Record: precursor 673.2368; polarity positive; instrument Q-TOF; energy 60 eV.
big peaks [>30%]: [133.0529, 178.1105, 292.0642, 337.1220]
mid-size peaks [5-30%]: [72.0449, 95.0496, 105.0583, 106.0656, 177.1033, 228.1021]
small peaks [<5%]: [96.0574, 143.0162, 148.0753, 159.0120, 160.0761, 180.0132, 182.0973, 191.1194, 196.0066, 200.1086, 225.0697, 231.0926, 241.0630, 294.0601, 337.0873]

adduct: [2M+H]+
formula: C16H20N2O4S
fragments: 292.0642 C14H14NO4S+; 178.1105 C10H14N2O+; 177.1033 C10H13N2O+; 95.0496 C6H7O+; 72.0449 C3H6NO+
name: 3-(2,5-dimethylfuran-3-sulfonamido)-N,N,4-trimethylbenzamide
smiles: Cc1cc(S(=O)(=O)Nc2cc(C(=O)N(C)C)ccc2C)c(C)o1
